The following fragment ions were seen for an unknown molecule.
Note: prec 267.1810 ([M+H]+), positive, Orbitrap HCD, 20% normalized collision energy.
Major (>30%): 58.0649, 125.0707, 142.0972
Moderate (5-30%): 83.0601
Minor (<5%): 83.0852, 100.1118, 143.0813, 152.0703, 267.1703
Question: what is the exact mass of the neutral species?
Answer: 266.1743
Question: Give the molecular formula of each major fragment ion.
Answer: 142.0972 C6H12N3O+, 125.0707 C6H9N2O+, 58.0649 C3H8N+
Question: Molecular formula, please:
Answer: C13H22N4O2
Question: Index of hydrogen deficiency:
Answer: 5
Question: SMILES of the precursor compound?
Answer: Cc1nc(C(C)(C)NC(=O)NCC2CCCC2)no1
